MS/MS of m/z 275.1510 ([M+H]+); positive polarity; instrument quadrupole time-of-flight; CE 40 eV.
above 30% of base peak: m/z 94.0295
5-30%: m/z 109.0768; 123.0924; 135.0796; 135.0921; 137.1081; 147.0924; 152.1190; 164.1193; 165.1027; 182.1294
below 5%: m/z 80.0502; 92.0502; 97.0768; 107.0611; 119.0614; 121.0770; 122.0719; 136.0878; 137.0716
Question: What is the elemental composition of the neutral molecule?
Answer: C14H18N4O2
Question: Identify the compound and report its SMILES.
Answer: c1cc(C(=O)NC2CCOC2c2cnn(CC)c2)c[nH]1
